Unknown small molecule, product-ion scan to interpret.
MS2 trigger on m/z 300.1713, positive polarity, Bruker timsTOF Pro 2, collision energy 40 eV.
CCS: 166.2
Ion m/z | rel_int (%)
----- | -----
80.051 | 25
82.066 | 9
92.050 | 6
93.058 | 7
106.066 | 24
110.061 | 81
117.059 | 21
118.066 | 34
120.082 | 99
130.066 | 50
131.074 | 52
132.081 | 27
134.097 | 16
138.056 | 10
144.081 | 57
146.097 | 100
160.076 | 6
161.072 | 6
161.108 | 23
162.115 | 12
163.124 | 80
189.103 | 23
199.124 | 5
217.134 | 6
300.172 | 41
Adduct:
[M+H]+
Anyone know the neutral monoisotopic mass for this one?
299.1634
Precursor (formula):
C17H22N3O2+
Can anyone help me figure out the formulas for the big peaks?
146.097 C10H12N+, 120.082 C8H10N+, 110.061 C6H8NO+
Can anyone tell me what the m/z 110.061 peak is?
C6H8NO+
Precursor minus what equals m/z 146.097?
C7H10N2O2
What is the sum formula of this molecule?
C17H21N3O2
RDBE:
9
What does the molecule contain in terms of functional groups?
amide, pyridine, piperidine
Q: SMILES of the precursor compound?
Cc1noc(C)c1CC(=O)N1CCC(c2ccncc2)CC1
Assigned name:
2-(3,5-dimethyl-1,2-oxazol-4-yl)-1-[4-(pyridin-4-yl)piperidin-1-yl]ethan-1-one
